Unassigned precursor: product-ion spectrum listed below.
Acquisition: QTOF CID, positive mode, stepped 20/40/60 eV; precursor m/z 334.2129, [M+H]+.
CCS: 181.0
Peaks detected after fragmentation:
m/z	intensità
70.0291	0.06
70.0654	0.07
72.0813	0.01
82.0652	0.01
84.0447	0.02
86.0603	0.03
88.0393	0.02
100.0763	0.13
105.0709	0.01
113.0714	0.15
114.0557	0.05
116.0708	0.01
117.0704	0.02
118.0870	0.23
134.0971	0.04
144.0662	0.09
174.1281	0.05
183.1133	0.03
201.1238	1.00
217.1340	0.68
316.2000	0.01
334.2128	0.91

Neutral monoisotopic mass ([M+H]+): 334.2129 - 1.0073 = 333.2056 Da
Tolerance 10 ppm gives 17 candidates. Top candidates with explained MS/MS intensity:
C18H27N3O3 +1.1 ppm, 100%
C15H28FN3O4 -2.3 ppm, 70%
C12H28N7O2P +4.2 ppm, 94%
C11H24FN9O2 +5.8 ppm, 96%
Formula C18H27N3O3 matches the most product ion signal (+1.1 ppm, 7 rings plus double bonds).
Annotated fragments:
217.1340 C13H17N2O+, loss of C5H11NO2
201.1238 C9H17N2O3+, loss of C9H11N
174.1281 C12H16N+, loss of C6H12N2O3
144.0662 C6H10NO3+, loss of C12H18N2
118.0870 C5H12NO2+, loss of C13H16N2O
113.0714 C5H9N2O+, loss of C13H19NO2
100.0763 C5H10NO+, loss of C13H18N2O2; methylene-morpholinium
70.0654 C4H8N+, loss of C14H20N2O3
70.0291 C3H4NO+, loss of C15H24N2O2
Possible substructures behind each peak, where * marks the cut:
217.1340 *C(=O)NCC(C)N1CCc2ccccc2C1
201.1238 *C(C)CNC(=O)N1CCOCC1CO
174.1281 *CC(C)N1CCc2ccccc2C1
144.0662 *C(=O)N1CCOCC1CO
The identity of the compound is CC(CNC(=O)N1CCOCC1CO)N1CCc2ccccc2C1, formula C18H27N3O3.
Note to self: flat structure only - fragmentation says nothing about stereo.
